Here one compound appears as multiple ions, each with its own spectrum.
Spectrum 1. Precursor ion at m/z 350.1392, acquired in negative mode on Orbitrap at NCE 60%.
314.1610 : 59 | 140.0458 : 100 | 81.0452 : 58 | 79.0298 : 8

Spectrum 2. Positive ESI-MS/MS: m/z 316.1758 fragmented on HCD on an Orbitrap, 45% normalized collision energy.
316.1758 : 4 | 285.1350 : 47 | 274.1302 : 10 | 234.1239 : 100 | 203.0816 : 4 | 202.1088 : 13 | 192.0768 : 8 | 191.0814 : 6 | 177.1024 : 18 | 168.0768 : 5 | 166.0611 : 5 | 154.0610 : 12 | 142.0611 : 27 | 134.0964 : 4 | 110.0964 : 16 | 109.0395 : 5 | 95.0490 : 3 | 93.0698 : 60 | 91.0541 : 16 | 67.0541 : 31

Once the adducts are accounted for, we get 315.1698 from 350.1392 as [M+Cl]-; 315.1685 from 316.1758 as [M+H]+.
Q: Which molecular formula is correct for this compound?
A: C16H21N5O2
Q: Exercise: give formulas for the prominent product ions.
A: from the [M+Cl]- precursor, 314.1610 C16H20N5O2-; 81.0452 C4H5N2-; 79.0298 C4H3N2-
Q: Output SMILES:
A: Cc1cnn(C2CC3CCC(C2)N3c2cc(=O)n(C)c(=O)[nH]2)c1
